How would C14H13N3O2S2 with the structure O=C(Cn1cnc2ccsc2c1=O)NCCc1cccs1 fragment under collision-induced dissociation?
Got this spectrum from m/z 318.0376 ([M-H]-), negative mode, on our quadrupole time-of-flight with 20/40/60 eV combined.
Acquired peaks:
81.9759 5
107.9910 7
150.9968 45 C6H3N2OS-
165.0132 100 C7H5N2OS-
318.0383 16 C14H12N3O2S2-
Ion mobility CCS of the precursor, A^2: 175.0
